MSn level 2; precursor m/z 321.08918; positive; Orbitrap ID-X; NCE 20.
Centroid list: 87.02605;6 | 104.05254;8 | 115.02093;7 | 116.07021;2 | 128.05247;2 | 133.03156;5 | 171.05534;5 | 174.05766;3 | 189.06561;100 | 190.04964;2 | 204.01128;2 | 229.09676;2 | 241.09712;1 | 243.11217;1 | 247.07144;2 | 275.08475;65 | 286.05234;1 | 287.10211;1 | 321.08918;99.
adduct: [M+H]+
precursor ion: C15H17N2O4S+
fragments: 275.08475 C14H15N2O2S+, 189.06561 C10H9N2O2+, 104.05254 C4H10NS+
formula: C15H16N2O4S
rdbe: 9
smiles: CC1(C)SC(CN2C(=O)c3ccccc3C2=O)NC1C(=O)O
